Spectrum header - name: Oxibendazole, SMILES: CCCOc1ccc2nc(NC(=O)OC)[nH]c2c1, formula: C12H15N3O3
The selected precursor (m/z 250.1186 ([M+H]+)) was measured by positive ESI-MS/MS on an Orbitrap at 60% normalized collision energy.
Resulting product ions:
```text
(80.0494 6)
(108.0444 3)
(148.0505 21)
(175.0379 3)
(176.0455 100)
(218.0928 9)
```
